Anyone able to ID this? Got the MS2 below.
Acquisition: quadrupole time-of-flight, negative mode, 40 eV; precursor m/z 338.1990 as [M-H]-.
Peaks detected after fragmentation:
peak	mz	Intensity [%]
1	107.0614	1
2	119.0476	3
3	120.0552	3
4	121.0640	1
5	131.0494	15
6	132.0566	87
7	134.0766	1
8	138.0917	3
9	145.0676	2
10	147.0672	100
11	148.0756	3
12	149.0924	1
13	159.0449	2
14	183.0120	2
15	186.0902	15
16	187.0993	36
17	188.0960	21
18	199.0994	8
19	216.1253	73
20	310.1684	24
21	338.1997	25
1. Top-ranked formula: C19H25N5O
2. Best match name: N-{2-methylimidazo[1,2-b]pyridazin-6-yl}-1-{spiro[2.4]heptane-1-carbonyl}pyrrolidin-3-amine
3. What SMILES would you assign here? Cc1cn2nc(NC3CCN(C(=O)C4CC45CCCC5)C3)ccc2n1
